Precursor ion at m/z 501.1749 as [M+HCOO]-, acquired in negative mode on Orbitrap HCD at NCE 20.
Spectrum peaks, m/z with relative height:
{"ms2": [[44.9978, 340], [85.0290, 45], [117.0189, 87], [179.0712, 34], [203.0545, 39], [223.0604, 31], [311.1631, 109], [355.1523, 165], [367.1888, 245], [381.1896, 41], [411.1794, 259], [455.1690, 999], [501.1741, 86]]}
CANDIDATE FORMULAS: C11H31ClF2N10OS2 (-2.9 ppm), C25H28O8 (-3.8 ppm), C21H24F4N4O3 (-3.9 ppm); 123 CHNOPSFCl formulas within 5 ppm
FORMULA: C25H28O8
FRAGMENTS: 455.1690 C25H27O8-; 411.1794 C24H27O6-; 367.1888 C23H27O4-; 355.1523 C21H23O5-; 44.9978 CHO2-
SMILES: C=C1C2(C=CC(=O)OC2(C)C)CCC2(C)C13OC14C(=O)OC(C)(C(=C)C12C(=O)OC4C)C3O
NAME: Dehydroaustinol
MAIN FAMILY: Trichocomaceae
